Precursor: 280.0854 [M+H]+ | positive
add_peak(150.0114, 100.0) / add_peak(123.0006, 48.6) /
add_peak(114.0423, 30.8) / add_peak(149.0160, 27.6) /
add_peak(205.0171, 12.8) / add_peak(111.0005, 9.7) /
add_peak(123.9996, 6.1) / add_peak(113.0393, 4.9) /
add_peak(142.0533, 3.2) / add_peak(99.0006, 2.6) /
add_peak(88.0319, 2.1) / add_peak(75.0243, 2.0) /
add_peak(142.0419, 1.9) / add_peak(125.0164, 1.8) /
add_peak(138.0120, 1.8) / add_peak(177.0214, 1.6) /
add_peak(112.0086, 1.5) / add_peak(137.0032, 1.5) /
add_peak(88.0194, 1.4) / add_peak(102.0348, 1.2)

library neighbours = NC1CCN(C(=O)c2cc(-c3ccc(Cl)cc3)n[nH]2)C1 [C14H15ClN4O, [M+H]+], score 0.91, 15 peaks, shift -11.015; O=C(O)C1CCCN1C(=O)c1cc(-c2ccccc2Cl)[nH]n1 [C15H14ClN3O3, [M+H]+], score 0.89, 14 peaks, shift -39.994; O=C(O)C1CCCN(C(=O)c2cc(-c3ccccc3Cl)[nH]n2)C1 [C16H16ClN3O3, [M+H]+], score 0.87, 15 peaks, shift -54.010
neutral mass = 279.0775
candidate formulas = C5H16Cl2FN7O (+1.4 ppm), C13H14ClN3O2 (+2.4 ppm), C11H13N5O2S (-3.1 ppm), C7H16ClF2N3O4 (-5.8 ppm), C14H9N5O2 (+9.0 ppm); 32 CHNOPSFCl formulas within 10 ppm
formula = C13H14ClN3O2
fragments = 205.0171 C10H6ClN2O+, 142.0533 C9H6N2+, 111.0005 C6H4Cl+
smiles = CN(CCO)C(=O)c1cc(-c2ccccc2Cl)[nH]n1
name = 5-(2-chlorophenyl)-N-(2-hydroxyethyl)-N-methyl-1H-pyrazole-3-carboxamide
instrument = Bruker timsTOF Pro 2
collision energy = 60 eV
ccs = 163.0
